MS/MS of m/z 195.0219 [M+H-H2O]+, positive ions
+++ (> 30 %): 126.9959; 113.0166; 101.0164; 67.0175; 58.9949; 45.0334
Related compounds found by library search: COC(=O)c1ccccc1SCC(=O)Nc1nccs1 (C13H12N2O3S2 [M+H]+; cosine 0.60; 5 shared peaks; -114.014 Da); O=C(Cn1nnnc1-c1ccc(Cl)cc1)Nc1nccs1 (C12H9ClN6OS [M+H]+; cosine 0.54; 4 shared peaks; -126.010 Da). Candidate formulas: C7H10ClFO4 (+0.1 ppm), C11H4F4 (+1.3 ppm), C8H8N2O3S (-1.8 ppm), C5H6F2N2O5 (+3.4 ppm), C8H5F5O (-4.1 ppm); 8 CHNOPSFCl formulas within 5 ppm. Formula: C8H8N2O3S. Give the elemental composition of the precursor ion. C8H7N2O2S+. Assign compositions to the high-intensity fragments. 126.9959 C4H3N2OS+, 113.0166 C4H5N2S+, 101.0164 C3H5N2S+, 67.0175 C4H3O+, 45.0334 C2H5O+. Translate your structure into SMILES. O=C(O)C1CC(=O)N(c2nccs2)C1. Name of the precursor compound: 5-oxo-1-(1,3-thiazol-2-yl)pyrrolidine-3-carboxylic Acid. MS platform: Orbitrap ID-X. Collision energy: NCE 60%.
